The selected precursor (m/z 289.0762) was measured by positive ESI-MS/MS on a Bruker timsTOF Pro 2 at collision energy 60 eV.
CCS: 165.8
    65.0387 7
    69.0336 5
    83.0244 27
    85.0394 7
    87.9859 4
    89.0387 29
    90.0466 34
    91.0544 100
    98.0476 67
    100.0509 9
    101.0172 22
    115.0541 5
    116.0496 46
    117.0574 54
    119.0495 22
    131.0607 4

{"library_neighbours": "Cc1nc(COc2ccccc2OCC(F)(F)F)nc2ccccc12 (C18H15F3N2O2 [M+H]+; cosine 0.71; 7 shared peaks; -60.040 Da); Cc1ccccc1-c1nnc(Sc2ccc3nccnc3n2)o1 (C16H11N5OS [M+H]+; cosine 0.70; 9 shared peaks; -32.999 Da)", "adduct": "[M+H]+", "neutral_mass": "288.0681", "candidate_formulas": "C13H12N4O2S (+2.9 ppm), C9H20O6S2 (-4.2 ppm), C10H18F2O3S2 (+8.3 ppm), C10H16N4O2S2 (-8.8 ppm); 50 CHNOPSFCl formulas within 10 ppm", "formula": "C13H12N4O2S", "precursor_ion": "C13H13N4O2S+", "groups": "thioether; benzene ring", "smiles": "c1ccc(C)c(-c2nnc(SCc3nnc(C)o3)o2)c1", "name": "2-{[(5-methyl-1,3,4-oxadiazol-2-yl)methyl]sulfanyl}-5-(2-methylphenyl)-1,3,4-oxadiazole"}
